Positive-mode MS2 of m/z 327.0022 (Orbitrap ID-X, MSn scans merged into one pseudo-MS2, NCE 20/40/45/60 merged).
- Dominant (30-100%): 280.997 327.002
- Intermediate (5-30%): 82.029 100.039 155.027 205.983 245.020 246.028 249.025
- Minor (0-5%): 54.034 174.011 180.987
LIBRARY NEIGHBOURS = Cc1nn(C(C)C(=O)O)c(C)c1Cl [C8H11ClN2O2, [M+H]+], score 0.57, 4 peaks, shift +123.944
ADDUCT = [M+H]+
FORMULA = C13H11ClN2O2S2
FRAGMENTS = 280.997 C12H10ClN2S2+; 246.028 C12H10N2S2+; 205.983 C10H5ClNS+
GROUPS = carboxylic acid; thioether; benzene ring; pyrimidine; aryl chloride
SMILES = CSc1ncc(CC(=O)O)c(Sc2ccc(Cl)cc2)n1
